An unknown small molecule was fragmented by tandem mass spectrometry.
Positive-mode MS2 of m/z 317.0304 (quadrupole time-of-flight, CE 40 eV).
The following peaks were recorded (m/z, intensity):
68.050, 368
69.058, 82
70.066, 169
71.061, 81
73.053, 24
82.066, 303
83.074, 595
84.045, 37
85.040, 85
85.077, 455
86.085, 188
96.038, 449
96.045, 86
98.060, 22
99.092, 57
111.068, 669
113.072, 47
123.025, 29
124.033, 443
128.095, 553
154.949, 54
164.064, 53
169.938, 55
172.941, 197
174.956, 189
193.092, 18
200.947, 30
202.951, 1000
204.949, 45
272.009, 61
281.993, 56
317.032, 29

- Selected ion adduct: [M+H]+
- Give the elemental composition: C12H14BrFN2O2
- Please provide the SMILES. NC1CCN(C(=O)COc2ccc(Br)cc2F)C1
